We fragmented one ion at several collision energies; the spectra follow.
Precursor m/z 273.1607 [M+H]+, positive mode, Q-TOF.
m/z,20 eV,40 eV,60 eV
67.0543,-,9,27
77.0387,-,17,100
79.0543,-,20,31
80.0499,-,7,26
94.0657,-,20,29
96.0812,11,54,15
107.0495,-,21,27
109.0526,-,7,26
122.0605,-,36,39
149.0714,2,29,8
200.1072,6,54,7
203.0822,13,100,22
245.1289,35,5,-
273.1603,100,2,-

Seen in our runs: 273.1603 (C16H21N2O2+) tops the low-energy scan, 77.0387 (C6H5+) tops the high-energy scan.
1. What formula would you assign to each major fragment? 245.1289 C14H17N2O2+, 203.0822 C11H11N2O2+, 200.1072 C13H14NO+, 122.0605 C7H8NO+, 109.0526 C6H7NO+, 107.0495 C7H7O+, 96.0812 C6H10N+, 94.0657 C6H8N+
2. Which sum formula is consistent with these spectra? C16H20N2O2
3. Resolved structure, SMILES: c1cc(C)c(OCC)cc1NC(=O)C1(C#N)CCCC1
4. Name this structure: 1-cyano-N-(3-ethoxy-4-methylphenyl)cyclopentane-1-carboxamide
